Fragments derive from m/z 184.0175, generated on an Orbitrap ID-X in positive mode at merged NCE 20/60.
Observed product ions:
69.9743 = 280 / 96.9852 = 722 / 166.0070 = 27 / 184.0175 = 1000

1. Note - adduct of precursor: [M+H]+
2. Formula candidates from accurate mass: C6H5N3O2S (-0.1 ppm), C5H7ClFNO3 (+2.0 ppm), C4H7FNO4P (+3.0 ppm)
3. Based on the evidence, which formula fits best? C6H5N3O2S
4. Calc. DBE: 6
5. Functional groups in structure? carboxylic acid, imidazole
6. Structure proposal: Cc1nn2cc(C(=O)O)nc2s1
7. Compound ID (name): 2-Methylimidazo[2,1-b][1,3,4]thiadiazole-6-carboxylic acid
